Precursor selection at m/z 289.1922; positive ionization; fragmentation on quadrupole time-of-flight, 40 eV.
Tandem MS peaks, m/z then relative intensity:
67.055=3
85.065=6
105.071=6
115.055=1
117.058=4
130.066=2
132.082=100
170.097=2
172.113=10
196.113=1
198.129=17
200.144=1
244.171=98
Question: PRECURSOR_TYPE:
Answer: [M+H]+
Question: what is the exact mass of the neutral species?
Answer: 288.1838
Question: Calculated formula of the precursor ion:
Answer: C17H25N2O2+
Question: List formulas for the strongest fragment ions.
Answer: 244.171 C16H22NO+, 198.129 C14H16N+, 132.082 C9H10N+
Question: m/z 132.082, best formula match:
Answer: C9H10N+
Question: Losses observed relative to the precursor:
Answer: CH3NO (formamide (or NH3 + CO)) to 244.171
Question: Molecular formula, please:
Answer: C17H24N2O2
Question: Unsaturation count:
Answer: 7
Question: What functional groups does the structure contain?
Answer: amide; tertiary amine; benzene ring
Question: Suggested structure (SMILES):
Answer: CCOC1CC(CN2CCc3ccccc3C2C(N)=O)C1
